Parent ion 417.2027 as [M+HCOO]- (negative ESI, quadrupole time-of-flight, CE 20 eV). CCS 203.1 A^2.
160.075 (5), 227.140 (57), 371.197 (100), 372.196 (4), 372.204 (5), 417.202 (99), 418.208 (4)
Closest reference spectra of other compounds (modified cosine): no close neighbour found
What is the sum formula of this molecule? C21H28N2O4
What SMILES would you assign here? CCOC1CC(NC(=O)NCc2c(C)oc3ccccc23)C12CCOCC2
Name: 3-{3-ethoxy-7-oxaspiro[3.5]nonan-1-yl}-1-[(2-methyl-1-benzofuran-3-yl)methyl]urea
